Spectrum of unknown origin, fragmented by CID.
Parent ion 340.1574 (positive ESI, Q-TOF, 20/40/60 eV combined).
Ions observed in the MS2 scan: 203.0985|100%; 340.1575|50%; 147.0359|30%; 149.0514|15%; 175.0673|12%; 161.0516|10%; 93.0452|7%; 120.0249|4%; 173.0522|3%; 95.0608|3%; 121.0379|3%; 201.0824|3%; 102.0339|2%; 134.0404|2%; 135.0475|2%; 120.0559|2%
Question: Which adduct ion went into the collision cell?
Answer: [M+H]+
Question: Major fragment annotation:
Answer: 203.0985 C12H12FN2+; 175.0673 C10H8FN2+; 173.0522 C10H6FN2+; 161.0516 C9H6FN2+; 149.0514 C8H6FN2+; 147.0359 C8H4FN2+; 120.0249 C7H3FN+; 93.0452 C5H5N2+
Question: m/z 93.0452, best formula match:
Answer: C5H5N2+
Question: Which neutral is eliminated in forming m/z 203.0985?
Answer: C6H7N3O
Question: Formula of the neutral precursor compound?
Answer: C18H18FN5O
Question: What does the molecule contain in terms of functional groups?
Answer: amide, aniline nitrogen, nitrile, benzene ring, piperidine, aryl fluoride
Question: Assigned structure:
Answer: Cc1cnc(C(=O)NC2CCCN(c3ccc(C#N)cc3F)C2)cn1
